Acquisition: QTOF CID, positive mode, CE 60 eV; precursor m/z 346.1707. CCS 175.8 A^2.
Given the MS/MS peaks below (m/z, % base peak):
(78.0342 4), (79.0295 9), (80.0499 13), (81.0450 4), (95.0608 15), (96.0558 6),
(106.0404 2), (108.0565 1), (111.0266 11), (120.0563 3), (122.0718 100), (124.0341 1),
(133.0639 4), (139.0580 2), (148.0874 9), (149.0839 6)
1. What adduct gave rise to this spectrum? [M+H]+
2. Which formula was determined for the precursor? C17H24N5OS+
3. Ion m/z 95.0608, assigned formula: C5H7N2+
4. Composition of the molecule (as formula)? C17H23N5OS
5. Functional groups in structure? aniline nitrogen; urea; piperazine; thiophene; pyrimidine
6. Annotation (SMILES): Cc1ccc(CC(C)NC(=O)N2CCN(c3ncccn3)CC2)s1
7. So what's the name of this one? N-[1-(5-methylthiophen-2-yl)propan-2-yl]-4-(pyrimidin-2-yl)piperazine-1-carboxamide
